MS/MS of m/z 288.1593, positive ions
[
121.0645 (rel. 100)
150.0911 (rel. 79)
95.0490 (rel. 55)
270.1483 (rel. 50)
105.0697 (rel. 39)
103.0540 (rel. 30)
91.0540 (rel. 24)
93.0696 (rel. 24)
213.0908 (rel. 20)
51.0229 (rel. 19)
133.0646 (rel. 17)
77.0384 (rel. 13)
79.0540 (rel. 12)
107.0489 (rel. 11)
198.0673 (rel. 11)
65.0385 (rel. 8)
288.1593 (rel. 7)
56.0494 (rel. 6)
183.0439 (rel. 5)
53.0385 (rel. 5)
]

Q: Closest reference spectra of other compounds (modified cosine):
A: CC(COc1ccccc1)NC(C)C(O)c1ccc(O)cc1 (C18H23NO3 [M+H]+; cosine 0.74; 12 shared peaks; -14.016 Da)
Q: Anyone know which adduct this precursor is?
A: [M+H]+
Q: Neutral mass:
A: 287.1521
Q: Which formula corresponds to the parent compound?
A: C17H21NO3
Q: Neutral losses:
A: H2O (water) to 270.1483
Q: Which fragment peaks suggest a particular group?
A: 91.0540 = benzyl/tropylium, 77.0384 = phenyl
Q: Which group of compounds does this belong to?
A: Benzenoids > Benzene and substituted derivatives > Phenethylamines
Q: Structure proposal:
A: CC(NCCc1ccc(O)cc1)C(O)c1ccc(O)cc1
Q: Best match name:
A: ritodrine
Q: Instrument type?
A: Orbitrap ID-X, MSn scans merged into one pseudo-MS2
Q: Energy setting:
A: merged NCE 20/30/40/60
